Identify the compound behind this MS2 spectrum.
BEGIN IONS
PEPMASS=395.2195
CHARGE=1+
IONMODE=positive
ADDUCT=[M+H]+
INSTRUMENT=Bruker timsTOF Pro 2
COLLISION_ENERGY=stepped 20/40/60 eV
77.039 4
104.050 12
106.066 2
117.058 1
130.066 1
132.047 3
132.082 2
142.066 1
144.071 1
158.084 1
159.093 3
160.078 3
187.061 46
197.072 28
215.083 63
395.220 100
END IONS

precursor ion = C21H27N6O2+
fragments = 215.083 C12H11N2O2+; 197.072 C12H9N2O+; 77.039 C6H5+
formula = C21H26N6O2
smiles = c1(C2CCN(C(=O)c3nn(-c4ccccc4)cc3OCC)CC2)n[nH]c(CC)n1
